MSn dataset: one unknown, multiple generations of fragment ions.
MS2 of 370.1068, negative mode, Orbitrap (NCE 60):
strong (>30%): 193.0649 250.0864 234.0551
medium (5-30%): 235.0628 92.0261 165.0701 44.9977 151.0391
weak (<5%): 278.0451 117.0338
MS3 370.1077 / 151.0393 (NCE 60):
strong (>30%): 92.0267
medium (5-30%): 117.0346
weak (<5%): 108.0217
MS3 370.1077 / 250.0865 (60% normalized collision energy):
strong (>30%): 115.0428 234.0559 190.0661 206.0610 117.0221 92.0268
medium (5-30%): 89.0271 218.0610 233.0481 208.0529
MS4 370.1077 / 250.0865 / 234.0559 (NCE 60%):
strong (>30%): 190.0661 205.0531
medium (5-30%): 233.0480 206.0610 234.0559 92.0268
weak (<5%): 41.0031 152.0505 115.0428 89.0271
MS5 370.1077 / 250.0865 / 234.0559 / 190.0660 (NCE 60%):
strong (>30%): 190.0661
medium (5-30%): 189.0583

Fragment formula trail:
C23H16NO4-, minus C7H4O2 gives C16H12NO2-, minus CH4 gives C15H8NO2-, minus CO2 gives C14H8N-
The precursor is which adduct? [M-H]-
Deduce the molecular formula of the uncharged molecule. C23H17NO4
Compound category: Phenylpropanoids and polyketides / Isoflavonoids
Output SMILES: COc1cccc(C(=O)Nc2oc3ccccc3c(=O)c2-c2ccccc2)c1
